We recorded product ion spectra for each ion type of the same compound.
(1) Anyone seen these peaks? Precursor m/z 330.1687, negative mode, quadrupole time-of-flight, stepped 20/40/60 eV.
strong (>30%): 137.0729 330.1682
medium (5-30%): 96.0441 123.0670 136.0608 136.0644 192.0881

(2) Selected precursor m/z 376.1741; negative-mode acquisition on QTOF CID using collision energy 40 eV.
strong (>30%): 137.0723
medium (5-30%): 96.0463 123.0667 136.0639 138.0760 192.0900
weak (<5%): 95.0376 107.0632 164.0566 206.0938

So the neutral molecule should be 331.1760 from 330.1687 as [M-H]-; 331.1759 from 376.1741 as [M+HCOO]-.
Question: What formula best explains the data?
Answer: C15H21N7O2
Question: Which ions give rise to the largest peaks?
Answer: from the [M-H]- precursor, 192.0881 C8H10N5O-; 137.0729 C7H9N2O-; 136.0644 C5H6N5-; 123.0670 C5H7N4-; 96.0441 C5H6NO-
Question: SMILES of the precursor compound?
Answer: Cc1n[nH]c(C)c1C1COCCN1C(=O)c1nc2n(n1)CCCN2
Question: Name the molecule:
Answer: 3-(3,5-dimethyl-1H-pyrazol-4-yl)-4-{4H,5H,6H,7H-[1,2,4]triazolo[1,5-a]pyrimidine-2-carbonyl}morpholine
